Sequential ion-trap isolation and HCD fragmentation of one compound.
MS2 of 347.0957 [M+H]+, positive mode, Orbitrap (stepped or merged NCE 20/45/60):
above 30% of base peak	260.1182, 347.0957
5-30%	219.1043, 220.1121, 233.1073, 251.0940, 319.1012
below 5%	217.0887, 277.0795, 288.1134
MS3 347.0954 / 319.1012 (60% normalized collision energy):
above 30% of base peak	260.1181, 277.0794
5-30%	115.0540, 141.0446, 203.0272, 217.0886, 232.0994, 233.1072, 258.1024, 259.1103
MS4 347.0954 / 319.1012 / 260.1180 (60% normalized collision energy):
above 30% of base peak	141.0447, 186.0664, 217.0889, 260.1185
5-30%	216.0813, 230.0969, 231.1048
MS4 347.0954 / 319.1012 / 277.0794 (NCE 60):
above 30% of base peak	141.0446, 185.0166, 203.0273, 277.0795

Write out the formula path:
C19H15N4OS+, minus CO gives C18H15N4S+, minus CHNS gives C17H14N3+
C19H15N4OS+, minus CO gives C18H15N4S+, minus CH2N2 gives C17H13N2S+
formula: C19H14N4OS
smiles: c1ccc2c(C(=O)Nc3nncs3)cc(-c3ccccc3C)nc2c1
